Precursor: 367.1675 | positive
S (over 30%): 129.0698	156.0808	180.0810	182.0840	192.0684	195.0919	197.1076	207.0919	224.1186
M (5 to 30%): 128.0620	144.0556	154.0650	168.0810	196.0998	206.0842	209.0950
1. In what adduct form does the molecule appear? [M+H]+
2. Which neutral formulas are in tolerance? C11H21ClF2N10 (-1.4 ppm), C22H18N6 (+2.5 ppm), C14H19F5N6 (+3.0 ppm), C21H28ClFS (+4.9 ppm); 40 CHNOPSFCl formulas within 5 ppm
3. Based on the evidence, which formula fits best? C22H18N6
4. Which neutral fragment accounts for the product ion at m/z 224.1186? C8H5N3
5. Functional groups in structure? aniline nitrogen; nitrile; benzene ring; pyrimidine
6. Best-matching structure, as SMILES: Cc1cc(C=CC#N)cc(C)c1Nc1ccnc(Nc2ccc(C#N)cc2)n1
7. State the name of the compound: Rilpivirine
8. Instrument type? Orbitrap ID-X
9. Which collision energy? 60% (normalized)
